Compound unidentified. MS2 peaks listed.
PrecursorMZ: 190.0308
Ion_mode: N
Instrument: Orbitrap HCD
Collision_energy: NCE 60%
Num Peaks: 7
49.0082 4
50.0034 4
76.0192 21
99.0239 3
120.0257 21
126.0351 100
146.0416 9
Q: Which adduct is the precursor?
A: [M-H]-
Q: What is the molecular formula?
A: C10H6FNO2
Q: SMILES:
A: O=C(O)c1cc(F)cc2ccncc12
